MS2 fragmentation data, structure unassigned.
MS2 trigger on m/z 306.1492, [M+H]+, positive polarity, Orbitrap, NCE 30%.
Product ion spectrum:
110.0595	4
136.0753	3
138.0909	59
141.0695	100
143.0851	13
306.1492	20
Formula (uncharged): C20H19NO2
Present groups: amide, benzene ring
Compound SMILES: CCOc1ccc(NC(=O)Cc2cccc3ccccc23)cc1
